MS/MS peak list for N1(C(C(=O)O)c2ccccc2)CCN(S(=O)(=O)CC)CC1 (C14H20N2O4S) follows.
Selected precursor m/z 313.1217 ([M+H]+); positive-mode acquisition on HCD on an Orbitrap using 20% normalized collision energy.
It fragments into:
83.060: 0.05
84.068: 0.03
107.049: 0.05
135.044: 0.60
177.069: 0.05
179.085: 0.74
267.116: 0.66
313.122: 1.00
